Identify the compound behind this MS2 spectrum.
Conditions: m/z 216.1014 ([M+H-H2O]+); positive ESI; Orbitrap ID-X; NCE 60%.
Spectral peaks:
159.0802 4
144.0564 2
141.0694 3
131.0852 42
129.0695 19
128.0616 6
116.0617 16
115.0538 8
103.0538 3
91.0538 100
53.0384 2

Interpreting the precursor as [M+H-H2O]+ gives M = 216.1014 + 17.0033, i.e. 233.1047 Da.
Mass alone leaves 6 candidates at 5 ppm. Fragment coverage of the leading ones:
C8H16ClN5O +1.5 ppm, 51%
C13H15NO3 -2.2 ppm, 100%
C7H16N5O2P +2.3 ppm, 94%
C8H15F4NO2 +3.4 ppm, 0%
C6H12FN7O2 +4.5 ppm, 100%
Coverage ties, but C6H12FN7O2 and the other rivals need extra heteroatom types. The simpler C13H15NO3 is right (-2.2 ppm; RDBE 7).
Interpreting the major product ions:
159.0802 C11H11O+, loss of C2H3NO
131.0852 C10H11+, loss of C3H3NO2
129.0695 C10H9+, loss of C3H5NO2
128.0616 C10H8+, loss of C3H6NO2
116.0617 C9H8+, loss of C4H6NO2
115.0538 C9H7+, loss of C4H7NO2
91.0538 C7H7+, loss of C6H7NO2; benzyl/tropylium
Candidate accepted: OC(=O)C1(Cc2ccccc2)CCN(C)C1=O, C13H15NO3.
